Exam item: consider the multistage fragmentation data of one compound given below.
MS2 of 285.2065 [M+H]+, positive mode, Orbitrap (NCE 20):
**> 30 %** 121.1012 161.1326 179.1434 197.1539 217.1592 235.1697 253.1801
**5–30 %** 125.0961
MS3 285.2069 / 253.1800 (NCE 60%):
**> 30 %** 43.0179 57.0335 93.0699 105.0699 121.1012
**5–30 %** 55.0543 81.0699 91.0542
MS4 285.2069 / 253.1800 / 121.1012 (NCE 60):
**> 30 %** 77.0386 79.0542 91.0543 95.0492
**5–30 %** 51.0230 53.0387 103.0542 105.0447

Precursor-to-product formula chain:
C16H29O4+, minus CH4O gives C15H25O3+, minus C6H12O3 gives C9H13+
Question: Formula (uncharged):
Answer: C16H28O4
Question: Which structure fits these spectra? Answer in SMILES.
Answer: C(CCC)CCC1OC23OC1CCC2CCC(O)C3O
